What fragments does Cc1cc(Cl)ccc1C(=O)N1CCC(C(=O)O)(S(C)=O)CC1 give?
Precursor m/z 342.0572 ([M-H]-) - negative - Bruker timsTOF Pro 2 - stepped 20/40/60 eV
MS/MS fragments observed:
101.007:6[C4H5OS-] 168.022:22[C8H7ClNO-] 181.029:5 234.069:18[C13H13ClNO-] 262.091:9[C14H16NO2S-] 278.060:6[C14H13ClNO3-] 298.068:100[C14H17ClNO2S-] 342.058:9[C15H17ClNO4S-]
